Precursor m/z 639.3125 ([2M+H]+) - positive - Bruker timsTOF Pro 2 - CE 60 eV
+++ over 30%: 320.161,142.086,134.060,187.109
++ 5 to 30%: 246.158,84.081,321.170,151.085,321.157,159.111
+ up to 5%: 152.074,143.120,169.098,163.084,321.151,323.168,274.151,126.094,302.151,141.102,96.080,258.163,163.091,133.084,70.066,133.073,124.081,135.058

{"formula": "C16H21N3O4", "smiles": "Cc1ccncc1CC(=O)NC1CCCCN(CC(=O)O)C1=O", "name": "2-{3-[2-(4-methylpyridin-3-yl)acetamido]-2-oxoazepan-1-yl}acetic acid"}
